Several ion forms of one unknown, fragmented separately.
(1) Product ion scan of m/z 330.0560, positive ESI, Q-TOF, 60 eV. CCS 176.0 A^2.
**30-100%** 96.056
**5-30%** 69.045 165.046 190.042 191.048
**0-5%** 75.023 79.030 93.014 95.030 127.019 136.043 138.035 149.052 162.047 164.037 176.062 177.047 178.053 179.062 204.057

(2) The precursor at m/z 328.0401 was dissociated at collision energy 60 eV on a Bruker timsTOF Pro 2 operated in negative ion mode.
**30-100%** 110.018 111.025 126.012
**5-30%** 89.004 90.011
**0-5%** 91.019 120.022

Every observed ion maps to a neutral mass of 329.0487 from 330.0560 as [M+H]+; 329.0474 from 328.0401 as [M-H]-.
formula	C12H12FN3O5S
fragments	from the [M-H]- precursor, 111.025 C6H4FO-; 89.004 C6HO-
name	2-{2-fluoro-4-[(1-methyl-1H-pyrazol-3-yl)sulfamoyl]phenoxy}acetic acid
smiles	C(Oc1ccc(S(=O)(=O)Nc2ccn(C)n2)cc1F)C(=O)O
